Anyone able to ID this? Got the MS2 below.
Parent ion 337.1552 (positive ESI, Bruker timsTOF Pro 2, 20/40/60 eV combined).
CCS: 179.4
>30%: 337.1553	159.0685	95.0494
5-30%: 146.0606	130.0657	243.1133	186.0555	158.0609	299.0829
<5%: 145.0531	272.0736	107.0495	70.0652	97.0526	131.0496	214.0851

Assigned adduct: [M+H]+. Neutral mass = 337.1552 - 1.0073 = 336.1479 Da.
We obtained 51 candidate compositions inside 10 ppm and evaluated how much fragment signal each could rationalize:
C13H20N8OS -0.5 ppm, 96%
C20H20N2O3 +1.6 ppm, 93%
C15H21ClN6O +4.1 ppm, 94%
Tie-break: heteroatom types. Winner C20H20N2O3 (+1.6 ppm, RDBE 12); runner-up C13H20N8OS needs more element kinds.
Diagnostic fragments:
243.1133 C14H15N2O2+, loss of C6H6O
159.0685 C10H9NO+, loss of C10H12NO2
146.0606 C9H8NO+, loss of C11H13NO2
130.0657 C9H8N+, loss of C11H13NO3
95.0494 C6H7O+, loss of C14H14N2O2
Fragment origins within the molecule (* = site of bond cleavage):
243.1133 *N(C(=O)Cn1ccc(=O)c2ccccc21)C1CC1
159.0685 *Cn1ccc(=O)c2ccccc21
146.0606 *n1ccc(=O)c2ccccc21
95.0494 *Cc1ccc(C)o1
Final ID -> C1(N(Cc2ccc(C)o2)C(=O)Cn2ccc(=O)c3ccccc32)CC1 | C20H20N2O3
